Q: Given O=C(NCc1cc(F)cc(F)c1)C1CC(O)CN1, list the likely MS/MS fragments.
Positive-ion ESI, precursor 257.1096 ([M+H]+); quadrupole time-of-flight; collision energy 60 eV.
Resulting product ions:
(127.036 m/z, 49) (107.030 m/z, 10)
(101.020 m/z, 13) (86.061 m/z, 100)
(68.051 m/z, 49)
Ion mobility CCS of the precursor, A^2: 162.6
